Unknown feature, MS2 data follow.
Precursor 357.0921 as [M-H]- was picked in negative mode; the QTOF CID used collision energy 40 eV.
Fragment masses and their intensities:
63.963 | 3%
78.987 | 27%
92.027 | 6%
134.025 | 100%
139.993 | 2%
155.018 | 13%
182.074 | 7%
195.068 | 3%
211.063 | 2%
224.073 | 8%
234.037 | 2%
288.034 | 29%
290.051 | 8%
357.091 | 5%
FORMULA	C18H18N2O4S
SMILES	CS(=O)(=O)c1cccc(C(=O)Nc2cccc(OCCCC#N)c2)c1
NAME	N-[3-(3-cyanopropoxy)phenyl]-3-methanesulfonylbenzamide
